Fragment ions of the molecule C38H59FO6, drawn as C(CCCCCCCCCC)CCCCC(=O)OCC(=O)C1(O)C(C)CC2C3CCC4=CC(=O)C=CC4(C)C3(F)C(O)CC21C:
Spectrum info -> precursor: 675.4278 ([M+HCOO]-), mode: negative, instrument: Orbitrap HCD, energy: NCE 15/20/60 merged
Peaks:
> [255.2322, 100%] (C16H31O2-)
> [283.1192, 4%]
> [307.1327, 3%]
> [361.1806, 11%]
> [629.4204, 17%] (C38H58FO6-)
